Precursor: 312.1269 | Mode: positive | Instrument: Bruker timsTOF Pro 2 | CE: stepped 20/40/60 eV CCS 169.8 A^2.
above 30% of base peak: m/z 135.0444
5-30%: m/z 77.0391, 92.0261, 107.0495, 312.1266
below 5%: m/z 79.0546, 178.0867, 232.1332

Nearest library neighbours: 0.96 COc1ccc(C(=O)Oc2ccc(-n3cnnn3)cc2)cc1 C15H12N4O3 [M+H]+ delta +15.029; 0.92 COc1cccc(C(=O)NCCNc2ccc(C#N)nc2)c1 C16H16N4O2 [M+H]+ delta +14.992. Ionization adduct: [M+H]+. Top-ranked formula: C15H21NO4S. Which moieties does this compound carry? amide, sulfone, methoxy, benzene ring, piperidine. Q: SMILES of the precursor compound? c1c(OC)cccc1C(=O)N1CCCC(CS(C)(=O)=O)C1.
